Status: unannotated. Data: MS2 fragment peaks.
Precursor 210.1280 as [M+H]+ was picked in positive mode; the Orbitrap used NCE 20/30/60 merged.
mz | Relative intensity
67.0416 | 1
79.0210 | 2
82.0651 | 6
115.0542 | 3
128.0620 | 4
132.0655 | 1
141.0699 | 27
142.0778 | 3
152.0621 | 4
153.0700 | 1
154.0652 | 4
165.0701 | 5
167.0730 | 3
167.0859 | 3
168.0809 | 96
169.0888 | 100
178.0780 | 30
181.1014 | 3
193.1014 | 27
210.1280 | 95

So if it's [M+H]+, the molecule itself is 210.1280 - 1.0073 = 209.1207 Da.
At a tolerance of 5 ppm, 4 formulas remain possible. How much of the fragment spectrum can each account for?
C15H15N +1.3 ppm, 99%
C5H13F2N7 +3.2 ppm, 46%
C12H16FNO -4.2 ppm, 2%
Most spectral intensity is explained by C15H15N; it sits at +1.3 ppm with RDBE 9.
Product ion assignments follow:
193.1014 C15H13+, loss of ammonia (H3N)
178.0780 C14H10+, loss of CH6N
169.0888 C12H11N+, loss of C3H5
168.0809 C12H10N+, loss of C3H6
165.0701 C13H9+, loss of C2H7N
141.0699 C11H9+, loss of C4H7N
82.0651 C5H8N+, loss of C10H8
Explained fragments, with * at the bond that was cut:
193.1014 *CC1CC1(C*)c1ccc2ccccc2c1
165.0701 *C1CC1(*)c1ccc2ccccc2c1
82.0651 *C12CNCC1C2
Hit: Centanafadine, C15H15N, c1c(C23CNCC2C3)ccc2ccccc12
